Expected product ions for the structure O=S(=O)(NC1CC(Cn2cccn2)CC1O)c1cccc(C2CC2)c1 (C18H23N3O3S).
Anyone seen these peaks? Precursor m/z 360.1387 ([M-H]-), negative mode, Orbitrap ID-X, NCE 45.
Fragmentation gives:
strong (>30%): 196.043
medium (5-30%): 181.032 67.030 132.082
weak (<5%): 63.962
